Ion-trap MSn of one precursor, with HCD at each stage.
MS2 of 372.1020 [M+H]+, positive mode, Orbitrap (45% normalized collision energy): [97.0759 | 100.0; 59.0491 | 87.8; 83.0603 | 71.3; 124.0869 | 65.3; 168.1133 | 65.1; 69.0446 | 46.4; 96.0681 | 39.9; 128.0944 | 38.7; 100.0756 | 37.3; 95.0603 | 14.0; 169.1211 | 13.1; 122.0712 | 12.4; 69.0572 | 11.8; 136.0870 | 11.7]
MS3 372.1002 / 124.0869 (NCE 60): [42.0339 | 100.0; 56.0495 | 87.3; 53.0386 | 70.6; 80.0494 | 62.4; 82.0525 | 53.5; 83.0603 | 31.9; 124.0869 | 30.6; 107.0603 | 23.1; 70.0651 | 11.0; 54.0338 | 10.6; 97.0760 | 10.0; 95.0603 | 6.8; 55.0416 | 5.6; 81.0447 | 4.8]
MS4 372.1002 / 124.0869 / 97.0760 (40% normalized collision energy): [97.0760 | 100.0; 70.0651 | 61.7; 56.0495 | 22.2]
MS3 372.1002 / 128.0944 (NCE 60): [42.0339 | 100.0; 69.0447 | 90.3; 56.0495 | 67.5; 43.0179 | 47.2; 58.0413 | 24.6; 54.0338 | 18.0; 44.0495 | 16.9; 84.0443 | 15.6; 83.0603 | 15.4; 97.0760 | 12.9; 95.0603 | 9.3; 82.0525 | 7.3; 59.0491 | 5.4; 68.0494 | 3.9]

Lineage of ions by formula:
C15H19FN3O5S+, minus C9H9FO5S gives C6H10N3+, minus CHN gives C5H9N2+
Q: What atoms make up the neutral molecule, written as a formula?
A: C15H18FN3O5S
Q: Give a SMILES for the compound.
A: COCCn1nc(C)c(NS(=O)(=O)c2ccc(C(=O)O)c(F)c2)c1C
